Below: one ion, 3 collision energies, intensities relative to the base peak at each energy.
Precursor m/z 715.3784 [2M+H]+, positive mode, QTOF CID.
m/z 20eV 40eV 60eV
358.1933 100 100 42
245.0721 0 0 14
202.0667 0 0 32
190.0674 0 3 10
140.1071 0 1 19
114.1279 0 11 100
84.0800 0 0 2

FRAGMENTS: 245.0721 C13H10FN2O2+, 202.0667 C12H9FNO+, 140.1071 C8H14NO+, 114.1279 C7H16N+
FORMULA: C20H24FN3O2
NAME: N-{[3-fluoro-4-(pyridin-3-yloxy)phenyl]methyl}-4-methylazepane-1-carboxamide
SMILES: CC1CCCN(C(=O)NCc2ccc(Oc3cccnc3)c(F)c2)CC1
